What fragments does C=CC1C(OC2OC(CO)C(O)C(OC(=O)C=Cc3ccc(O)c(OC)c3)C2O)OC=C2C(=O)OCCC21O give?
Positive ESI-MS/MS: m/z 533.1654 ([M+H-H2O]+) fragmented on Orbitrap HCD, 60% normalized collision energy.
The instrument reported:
85.0281:4 89.0384:5 97.0282:11 117.0334:22 145.0284:100 147.0441:6 149.0598:11 177.0550:72
